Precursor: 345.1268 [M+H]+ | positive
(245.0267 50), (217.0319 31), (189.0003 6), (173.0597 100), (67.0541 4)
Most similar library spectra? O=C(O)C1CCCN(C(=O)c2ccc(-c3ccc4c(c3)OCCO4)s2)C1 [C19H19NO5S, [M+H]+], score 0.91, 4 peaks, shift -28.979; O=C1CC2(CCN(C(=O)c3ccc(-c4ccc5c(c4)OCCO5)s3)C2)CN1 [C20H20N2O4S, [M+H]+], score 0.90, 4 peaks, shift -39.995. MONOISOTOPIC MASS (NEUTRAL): 344.1195. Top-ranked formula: C18H20N2O3S. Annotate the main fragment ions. 245.0267 C13H9O3S+; 217.0319 C12H9O2S+; 189.0003 C10H5O2S+. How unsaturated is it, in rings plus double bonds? 10. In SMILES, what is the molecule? NC(CNC(=O)c1ccc(-c2ccc3c(c2)OCCO3)s1)C1CC1. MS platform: Orbitrap ID-X. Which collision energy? NCE 60%.
